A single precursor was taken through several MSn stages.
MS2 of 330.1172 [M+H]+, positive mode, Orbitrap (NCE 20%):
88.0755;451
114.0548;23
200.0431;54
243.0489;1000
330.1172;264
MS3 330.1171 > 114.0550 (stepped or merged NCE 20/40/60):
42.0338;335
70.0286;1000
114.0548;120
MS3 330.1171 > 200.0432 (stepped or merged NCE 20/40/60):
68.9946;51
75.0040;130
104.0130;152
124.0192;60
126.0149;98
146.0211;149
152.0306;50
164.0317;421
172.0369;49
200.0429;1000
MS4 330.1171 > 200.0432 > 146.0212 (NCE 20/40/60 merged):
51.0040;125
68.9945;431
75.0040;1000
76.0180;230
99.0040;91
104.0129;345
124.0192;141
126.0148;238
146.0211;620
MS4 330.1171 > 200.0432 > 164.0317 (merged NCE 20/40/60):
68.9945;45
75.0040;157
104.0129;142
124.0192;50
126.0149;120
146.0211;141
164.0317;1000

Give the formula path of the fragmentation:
C13H15F3N5O2+ -(C8H7F3N4)-> C5H8NO2+
C13H15F3N5O2+ -(C5H10N2O2)-> C8H5F3N3+ -(C2H2N2)-> C6H3F3N+
Question: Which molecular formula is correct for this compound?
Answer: C13H14F3N5O2
Question: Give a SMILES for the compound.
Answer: O=C(NCc1nnc2cc(C(F)(F)F)ccn12)N1CCOCC1
